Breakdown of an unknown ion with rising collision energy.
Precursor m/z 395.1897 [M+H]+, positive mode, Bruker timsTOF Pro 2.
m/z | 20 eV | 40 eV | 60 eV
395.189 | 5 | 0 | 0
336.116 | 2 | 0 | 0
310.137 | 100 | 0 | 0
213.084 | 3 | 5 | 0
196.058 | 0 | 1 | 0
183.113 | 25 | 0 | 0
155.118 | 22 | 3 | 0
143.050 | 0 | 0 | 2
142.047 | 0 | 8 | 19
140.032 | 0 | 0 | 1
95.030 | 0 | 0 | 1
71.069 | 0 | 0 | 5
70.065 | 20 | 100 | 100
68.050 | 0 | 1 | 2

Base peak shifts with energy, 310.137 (C15H18F2N3O2+) first, then 70.065 (C4H8N+) at the top of the ramp.
1. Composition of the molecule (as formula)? C19H24F2N4O3
2. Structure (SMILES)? CC(C)NC(=O)N1CCCC1C(=O)NC1CCN(c2c(F)cccc2F)C1=O
3. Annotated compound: (2S)-N2-[1-(2,6-difluorophenyl)-2-oxopyrrolidin-3-yl]-N1-(propan-2-yl)pyrrolidine-1,2-dicarboxamide
